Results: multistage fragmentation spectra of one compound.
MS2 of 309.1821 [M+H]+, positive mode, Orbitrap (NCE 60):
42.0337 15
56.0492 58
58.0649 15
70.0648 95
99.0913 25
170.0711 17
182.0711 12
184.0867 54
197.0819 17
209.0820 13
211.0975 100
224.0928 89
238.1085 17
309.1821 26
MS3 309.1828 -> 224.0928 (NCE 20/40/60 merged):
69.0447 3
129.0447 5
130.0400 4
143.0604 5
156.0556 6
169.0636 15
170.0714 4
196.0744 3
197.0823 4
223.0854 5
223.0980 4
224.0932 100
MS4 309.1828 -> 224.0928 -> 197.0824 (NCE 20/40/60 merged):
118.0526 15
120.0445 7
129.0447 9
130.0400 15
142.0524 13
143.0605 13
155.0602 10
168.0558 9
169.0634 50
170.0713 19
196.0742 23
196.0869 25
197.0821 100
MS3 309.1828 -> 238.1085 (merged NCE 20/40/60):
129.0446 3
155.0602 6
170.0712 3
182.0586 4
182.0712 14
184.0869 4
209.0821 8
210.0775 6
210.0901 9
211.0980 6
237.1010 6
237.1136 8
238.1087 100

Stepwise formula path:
C17H21N6+ -(C5H11N)-> C12H10N5+ -(CHN)-> C11H9N4+
C17H21N6+ -(C4H9N)-> C13H12N5+
- Top-ranked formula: C17H20N6
- Give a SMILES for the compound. c1c(N2CCN(C)CC2)nnc2c1N1CCN2c2ccccc21
- Proper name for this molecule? 3-(4-methyl-1-piperazinyl)-5,10-dihydro-5,10-ethanopyridazino[3,4-b]quinoxaline
